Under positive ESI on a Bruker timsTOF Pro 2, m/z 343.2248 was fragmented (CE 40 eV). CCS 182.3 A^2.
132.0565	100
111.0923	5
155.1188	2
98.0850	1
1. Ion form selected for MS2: [M+H]+
2. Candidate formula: C18H26N6O
3. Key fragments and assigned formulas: 132.0565 C7H6N3+; 111.0923 C6H11N2+
4. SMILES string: O=C(CN1CCCN(Cc2cnc3cnccn23)CC1)N1CCCC1
